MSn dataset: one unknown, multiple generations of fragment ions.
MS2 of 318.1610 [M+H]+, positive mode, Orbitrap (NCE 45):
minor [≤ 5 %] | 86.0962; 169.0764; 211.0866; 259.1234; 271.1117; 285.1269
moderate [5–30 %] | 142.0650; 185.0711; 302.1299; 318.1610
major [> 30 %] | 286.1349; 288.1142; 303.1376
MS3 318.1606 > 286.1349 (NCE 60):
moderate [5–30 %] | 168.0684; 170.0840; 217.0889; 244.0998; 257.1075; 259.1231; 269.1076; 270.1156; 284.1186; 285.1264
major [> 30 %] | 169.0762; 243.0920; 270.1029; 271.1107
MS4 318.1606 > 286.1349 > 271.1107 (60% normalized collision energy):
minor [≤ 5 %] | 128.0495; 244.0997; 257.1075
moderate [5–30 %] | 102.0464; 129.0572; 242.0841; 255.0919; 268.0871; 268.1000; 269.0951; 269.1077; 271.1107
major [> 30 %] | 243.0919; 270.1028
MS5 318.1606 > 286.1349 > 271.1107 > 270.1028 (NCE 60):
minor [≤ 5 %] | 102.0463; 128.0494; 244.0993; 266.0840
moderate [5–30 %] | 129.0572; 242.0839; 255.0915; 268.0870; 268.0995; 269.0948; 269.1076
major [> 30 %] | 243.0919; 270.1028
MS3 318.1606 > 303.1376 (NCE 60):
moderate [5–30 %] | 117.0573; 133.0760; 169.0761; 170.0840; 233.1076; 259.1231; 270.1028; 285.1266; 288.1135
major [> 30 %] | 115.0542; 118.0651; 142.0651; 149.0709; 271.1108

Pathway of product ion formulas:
C20H20N3O+ -(CH4O)-> C19H16N3+ -(CH3)-> C18H13N3+ -(H)-> C18H12N3+
C20H20N3O+ -(CH3)-> C19H17N3O+
FORMULA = C20H19N3O
CLASS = Organoheterocyclic compounds > Pyrroles > Substituted pyrroles
SMILES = COc1cc(=C2C=c3ccccc3=N2)[nH]c1=Cc1[nH]c(C)cc1C
NAME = Obatoclax
